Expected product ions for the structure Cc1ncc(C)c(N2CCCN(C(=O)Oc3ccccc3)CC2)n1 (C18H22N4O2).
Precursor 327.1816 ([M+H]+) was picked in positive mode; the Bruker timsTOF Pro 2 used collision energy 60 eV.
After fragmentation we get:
77.040[73%] C6H5+ / 79.055[10%] C6H7+ / 80.050[21%] C5H6N+ / 82.066[11%] C5H8N+ / 83.061[15%] / 94.066[12%] C6H8N+ / 95.061[18%] C5H7N2+ / 107.058[100%] / 108.069[32%] C6H8N2+ / 109.077[37%] C6H9N2+ / 122.084[10%] / 123.093[51%] / 124.090[12%] / 136.088[94%] C7H10N3+ / 148.087[34%] C8H10N3+ / 150.103[54%] C8H12N3+ / 162.103[20%] C9H12N3+ / 164.119[22%] C9H14N3+ / 191.130[8%] C10H15N4+
